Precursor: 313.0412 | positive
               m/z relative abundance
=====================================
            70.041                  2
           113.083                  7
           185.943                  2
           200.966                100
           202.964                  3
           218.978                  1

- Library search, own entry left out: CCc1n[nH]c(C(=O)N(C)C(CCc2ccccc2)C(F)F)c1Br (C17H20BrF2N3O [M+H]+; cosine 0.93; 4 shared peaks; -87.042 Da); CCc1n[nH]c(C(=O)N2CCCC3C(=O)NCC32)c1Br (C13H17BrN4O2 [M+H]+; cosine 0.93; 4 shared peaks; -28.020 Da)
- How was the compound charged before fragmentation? [M+H]+
- Theoretical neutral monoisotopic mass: 312.0334
- Neutral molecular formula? C10H13BrN6O
- Formula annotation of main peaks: 200.966 C6H6BrN2O+, 113.083 C4H9N4+
- What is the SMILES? CCc1n[nH]c(C(=O)N(C)Cc2nnc[nH]2)c1Br
- Instrument: Bruker timsTOF Pro 2
- CE: 40 eV
